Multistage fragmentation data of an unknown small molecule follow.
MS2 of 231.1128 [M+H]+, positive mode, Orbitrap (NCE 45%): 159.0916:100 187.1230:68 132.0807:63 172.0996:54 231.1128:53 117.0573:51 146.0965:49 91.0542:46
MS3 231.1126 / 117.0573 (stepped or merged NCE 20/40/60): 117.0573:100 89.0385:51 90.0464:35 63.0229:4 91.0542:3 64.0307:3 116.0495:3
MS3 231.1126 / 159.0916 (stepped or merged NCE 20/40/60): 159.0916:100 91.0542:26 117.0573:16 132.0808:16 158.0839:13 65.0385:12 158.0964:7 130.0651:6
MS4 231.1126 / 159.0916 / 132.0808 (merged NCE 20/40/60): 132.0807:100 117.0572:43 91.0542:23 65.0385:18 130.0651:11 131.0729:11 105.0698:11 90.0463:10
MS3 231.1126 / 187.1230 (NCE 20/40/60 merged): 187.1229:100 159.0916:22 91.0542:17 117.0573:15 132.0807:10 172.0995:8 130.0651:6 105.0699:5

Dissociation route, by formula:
C13H15N2O2+, minus C3H4O2 gives C10H11N2+, minus CHN gives C9H10N+
C13H15N2O2+, minus CO2 gives C12H15N2+
Formula	C13H14N2O2
Smiles	CCc1c(C(=O)O)cnn1-c1cccc(C)c1
